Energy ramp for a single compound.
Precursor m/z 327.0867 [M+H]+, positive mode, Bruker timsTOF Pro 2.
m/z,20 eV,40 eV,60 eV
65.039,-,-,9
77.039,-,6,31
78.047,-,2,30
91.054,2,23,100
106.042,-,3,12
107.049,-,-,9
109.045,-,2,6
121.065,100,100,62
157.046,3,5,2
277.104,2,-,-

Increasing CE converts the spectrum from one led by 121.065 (C8H9O+) to one led by 91.054 (C7H7+).
- What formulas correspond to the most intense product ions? 121.065 C8H9O+; 91.054 C7H7+; 78.047 C6H6+; 77.039 C6H5+
- Which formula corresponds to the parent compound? C16H16F2O3S
- Structure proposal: C(c1cccc(OC)c1)S(=O)Cc1cccc(OC(F)F)c1
